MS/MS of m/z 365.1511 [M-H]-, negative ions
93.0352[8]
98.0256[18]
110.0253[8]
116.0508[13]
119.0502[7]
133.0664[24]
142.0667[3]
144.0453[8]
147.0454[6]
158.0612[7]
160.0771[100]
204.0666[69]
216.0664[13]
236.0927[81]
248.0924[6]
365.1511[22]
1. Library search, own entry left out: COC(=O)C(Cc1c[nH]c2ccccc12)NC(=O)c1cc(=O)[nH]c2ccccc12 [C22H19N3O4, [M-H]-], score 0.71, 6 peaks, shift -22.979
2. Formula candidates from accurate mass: C13H24ClFN6O3 (+0.4 ppm), C21H22N2O4 (+1.1 ppm), C10H24F2N4O8 (+5.9 ppm); 82 CHNOPSFCl formulas within 10 ppm
3. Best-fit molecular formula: C21H22N2O4
4. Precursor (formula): C21H21N2O4-
5. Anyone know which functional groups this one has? ester; amide; phenol; methoxy; benzene ring; indole
6. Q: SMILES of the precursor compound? C(CC(=O)NC(Cc1c[nH]c2ccccc12)C(=O)OC)c1ccccc1O
7. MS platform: Bruker timsTOF Pro 2
8. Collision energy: stepped 20/40/60 eV
9. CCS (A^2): 185.8
